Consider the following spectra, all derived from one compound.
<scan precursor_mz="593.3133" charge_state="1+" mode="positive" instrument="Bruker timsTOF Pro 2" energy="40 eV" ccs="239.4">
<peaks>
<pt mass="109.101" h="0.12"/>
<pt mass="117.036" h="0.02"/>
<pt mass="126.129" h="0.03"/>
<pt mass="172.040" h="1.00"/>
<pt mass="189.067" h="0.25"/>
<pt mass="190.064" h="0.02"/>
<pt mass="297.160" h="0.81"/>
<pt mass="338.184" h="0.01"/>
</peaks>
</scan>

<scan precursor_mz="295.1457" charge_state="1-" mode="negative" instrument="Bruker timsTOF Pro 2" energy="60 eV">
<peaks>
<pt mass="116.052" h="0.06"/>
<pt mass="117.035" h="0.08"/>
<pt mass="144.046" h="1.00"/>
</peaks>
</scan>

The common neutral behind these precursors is 296.1530 from 593.3133 as [2M+H]+; 296.1530 from 295.1457 as [M-H]-.
{"formula": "C18H20N2O2", "fragments": "from the [M-H]- precursor, 144.046 C9H6NO-; 116.052 C8H6N-", "smiles": "O=C(NCC1(C2CC2)CCC1)c1c[nH]c(=O)c2ccccc12"}
